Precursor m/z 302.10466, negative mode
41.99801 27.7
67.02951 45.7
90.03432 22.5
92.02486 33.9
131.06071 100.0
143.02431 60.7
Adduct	[M-H]-
Formula	C17H13N5O
Precursor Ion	C17H12N5O-
Fragments	90.03432 C6H4N-, 41.99801 CNO-
Diagnostic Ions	41.99801 = cyanate
Smiles	N#Cc1cccc(NC(=O)c2cc(C3CC3)n3nccc3n2)c1
Name	N-(3-CYANOPHENYL)-7-CYCLOPROPYLPYRAZOLO[1,5-A]PYRIMIDINE-5-CARBOXAMIDE
Instrument	Orbitrap ID-X
Collision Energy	NCE 60%
